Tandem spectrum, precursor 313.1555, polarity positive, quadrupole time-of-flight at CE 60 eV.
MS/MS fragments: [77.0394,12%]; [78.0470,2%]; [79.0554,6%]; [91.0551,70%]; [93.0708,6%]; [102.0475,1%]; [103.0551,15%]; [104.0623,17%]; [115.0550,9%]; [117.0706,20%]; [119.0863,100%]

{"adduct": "[M+H]+", "formula": "C18H20N2O3", "smiles": "Cc1ccc(C)c(CN(C)C(=O)c2ccc(C(=O)O)c(C)n2)c1"}
